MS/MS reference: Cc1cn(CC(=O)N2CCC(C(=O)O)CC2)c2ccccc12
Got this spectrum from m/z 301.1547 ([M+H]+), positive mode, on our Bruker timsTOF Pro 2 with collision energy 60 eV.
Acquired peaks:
```
mz 91.0551 intensity 14
mz 115.0550 intensity 30 = C9H7+
mz 127.0552 intensity 12 = C10H7+
mz 128.0500 intensity 17 = C9H6N+
mz 129.0576 intensity 9 = C9H7N+
mz 130.0661 intensity 20 = C9H8N+
mz 143.0737 intensity 42 = C10H9N+
mz 144.0814 intensity 100 = C10H10N+
```
